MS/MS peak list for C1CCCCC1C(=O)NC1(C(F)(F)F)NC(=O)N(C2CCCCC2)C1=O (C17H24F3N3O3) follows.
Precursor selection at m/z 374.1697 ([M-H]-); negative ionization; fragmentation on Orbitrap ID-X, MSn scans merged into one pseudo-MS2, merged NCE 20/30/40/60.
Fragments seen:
41.9982[15] <CNO->
68.9954[12] <CF3->
76.0001[3] <C2F2N->
103.9950[5] <C3F2NO->
124.0011[2] <C3HF3NO->
164.9909[33] <C4F3N2O2->
206.0787[2]
248.0764[100]
249.0843[4]
331.1623[4] <C16H22F3N2O2->
